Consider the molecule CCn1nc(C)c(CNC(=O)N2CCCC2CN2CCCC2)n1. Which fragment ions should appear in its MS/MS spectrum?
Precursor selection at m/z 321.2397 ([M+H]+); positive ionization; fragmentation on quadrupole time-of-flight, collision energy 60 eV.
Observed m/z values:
STRONG [> 30 %]: 84.081 / 96.056 / 124.088. WEAK [≤ 5 %]: 72.081 / 82.066 / 112.076 / 139.087 / 181.134.
Collision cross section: 182.5
